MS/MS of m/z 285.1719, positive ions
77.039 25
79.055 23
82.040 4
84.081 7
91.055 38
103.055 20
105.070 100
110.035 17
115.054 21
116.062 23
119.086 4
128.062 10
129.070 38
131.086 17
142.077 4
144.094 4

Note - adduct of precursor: [M+H]+. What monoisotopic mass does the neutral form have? 284.1637. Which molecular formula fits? C16H20N4O. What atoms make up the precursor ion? C16H21N4O+. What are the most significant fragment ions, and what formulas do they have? 129.070 C10H9+; 105.070 C8H9+; 91.055 C7H7+; 79.055 C6H7+; 77.039 C6H5+. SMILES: Cc1ccc(C2CCCCN2C(=O)Nc2cn[nH]c2)cc1. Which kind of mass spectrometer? Bruker timsTOF Pro 2. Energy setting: 60 eV.
